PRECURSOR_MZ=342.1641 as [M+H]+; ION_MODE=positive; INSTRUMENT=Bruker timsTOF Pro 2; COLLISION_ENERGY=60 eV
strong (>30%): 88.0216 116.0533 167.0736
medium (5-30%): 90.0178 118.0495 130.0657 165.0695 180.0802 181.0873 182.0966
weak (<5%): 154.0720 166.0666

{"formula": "C19H23N3OS", "smiles": "O=C(CN1CCSCC1)N1CC=C(c2c[nH]c3ccccc23)CC1"}
